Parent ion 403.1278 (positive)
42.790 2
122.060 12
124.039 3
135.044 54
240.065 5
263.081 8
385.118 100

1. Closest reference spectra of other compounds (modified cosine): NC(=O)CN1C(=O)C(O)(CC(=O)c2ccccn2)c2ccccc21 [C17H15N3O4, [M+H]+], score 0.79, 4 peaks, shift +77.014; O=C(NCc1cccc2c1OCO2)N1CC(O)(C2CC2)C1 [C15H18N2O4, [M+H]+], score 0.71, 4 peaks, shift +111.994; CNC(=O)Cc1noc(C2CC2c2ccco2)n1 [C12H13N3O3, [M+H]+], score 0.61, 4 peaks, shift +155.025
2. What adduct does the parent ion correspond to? [M+H]+
3. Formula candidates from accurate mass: C10H23ClN8O5S (+1.1 ppm), C23H18N2O5 (-2.6 ppm), C16H32ClO3PS2 (-3.4 ppm); 90 CHNOPSFCl formulas within 5 ppm
4. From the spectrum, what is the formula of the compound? C23H18N2O5
5. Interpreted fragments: 385.118 C23H17N2O4+; 263.081 C16H11N2O2+; 240.065 C14H10NO3+; 135.044 C8H7O2+; 122.060 C7H8NO+
6. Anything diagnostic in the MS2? 135.044 = methylenedioxybenzyl or methoxybenzoyl
7. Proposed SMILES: O=C(CC1(O)C(=O)N(Cc2ccc3c(c2)OCO3)c2ccccc21)c1ccccn1
8. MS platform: Orbitrap ID-X
9. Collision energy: 20% (normalized)
